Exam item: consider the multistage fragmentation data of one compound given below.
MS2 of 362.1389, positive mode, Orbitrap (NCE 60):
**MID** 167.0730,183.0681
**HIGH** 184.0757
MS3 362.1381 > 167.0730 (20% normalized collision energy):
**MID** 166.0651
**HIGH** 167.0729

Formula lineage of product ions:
C22H20NO4+ -(C10H11O4)-> C12H9N+
What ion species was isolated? [M+H]+
Give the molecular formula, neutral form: C22H19NO4
Deduced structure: C(c1ccc(OC(C)=O)cc1)(c1ccc(OC(C)=O)cc1)c1ccccn1
Name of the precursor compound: bisacodyl
